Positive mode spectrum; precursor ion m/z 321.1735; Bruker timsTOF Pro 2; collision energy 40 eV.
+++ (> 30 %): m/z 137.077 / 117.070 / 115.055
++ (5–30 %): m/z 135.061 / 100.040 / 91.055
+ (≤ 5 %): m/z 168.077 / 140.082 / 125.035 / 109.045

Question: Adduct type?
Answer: [M+H]+
Question: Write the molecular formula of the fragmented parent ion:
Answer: C16H22FN4O2+
Question: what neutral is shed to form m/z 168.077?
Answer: C9H12FN
Question: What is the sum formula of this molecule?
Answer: C16H21FN4O2
Question: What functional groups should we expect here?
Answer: amide; aniline nitrogen; benzene ring; aryl fluoride
Question: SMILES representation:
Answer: Cc1ccc(C(C)NC(=O)CCc2nc(N(C)C)no2)cc1F
